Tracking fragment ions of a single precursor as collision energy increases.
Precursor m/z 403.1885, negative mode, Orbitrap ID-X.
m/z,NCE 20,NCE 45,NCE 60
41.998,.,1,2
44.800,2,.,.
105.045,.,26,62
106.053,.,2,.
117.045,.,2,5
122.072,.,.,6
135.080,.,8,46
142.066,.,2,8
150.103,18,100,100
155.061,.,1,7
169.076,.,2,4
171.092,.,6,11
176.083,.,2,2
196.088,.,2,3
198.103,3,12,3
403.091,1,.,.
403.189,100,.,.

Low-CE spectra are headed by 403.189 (C22H23N6O2-); high-CE spectra are headed by 150.103 (C8H12N3-).
Q: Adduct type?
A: [M-H]-
Q: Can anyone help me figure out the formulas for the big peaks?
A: 198.103 C12H12N3-, 171.092 C11H11N2-, 150.103 C8H12N3-, 135.080 C7H9N3-, 105.045 C6H5N2-
Q: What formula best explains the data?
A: C22H24N6O2
Q: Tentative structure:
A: Cn1nc2c(c1NC(=O)C(=O)N1CCc3c(cnn3-c3ccccc3)C1)CCCC2
